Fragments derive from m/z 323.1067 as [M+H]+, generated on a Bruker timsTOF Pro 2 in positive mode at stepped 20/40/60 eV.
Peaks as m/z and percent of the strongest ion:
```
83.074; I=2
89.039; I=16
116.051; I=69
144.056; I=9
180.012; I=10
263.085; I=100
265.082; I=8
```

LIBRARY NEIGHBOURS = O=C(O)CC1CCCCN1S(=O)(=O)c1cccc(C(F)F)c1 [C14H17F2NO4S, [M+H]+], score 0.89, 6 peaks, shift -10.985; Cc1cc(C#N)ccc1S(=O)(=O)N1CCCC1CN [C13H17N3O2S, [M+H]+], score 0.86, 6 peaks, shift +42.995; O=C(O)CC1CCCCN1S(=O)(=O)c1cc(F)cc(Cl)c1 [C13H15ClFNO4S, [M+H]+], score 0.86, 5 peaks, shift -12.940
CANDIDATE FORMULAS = C15H18N2O4S (+2.2 ppm), C13H20F2N2OS2 (+2.8 ppm), C18H14F4O (+4.2 ppm), C8H18F3N4O4P (-7.3 ppm), C12H19F5O2S (-9.8 ppm); 71 CHNOPSFCl formulas within 10 ppm
FORMULA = C15H18N2O4S
NEUTRAL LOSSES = C2H4O2 (acetic acid) to 263.085
GROUPS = carboxylic acid; nitrile; sulfonamide; benzene ring; piperidine
SMILES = N#CCc1cccc(S(=O)(=O)N2CCCCC2CC(=O)O)c1
